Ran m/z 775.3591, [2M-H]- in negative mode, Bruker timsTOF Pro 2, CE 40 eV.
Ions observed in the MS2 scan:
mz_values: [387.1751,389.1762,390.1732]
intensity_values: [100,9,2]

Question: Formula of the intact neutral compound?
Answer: C21H28N2O3S
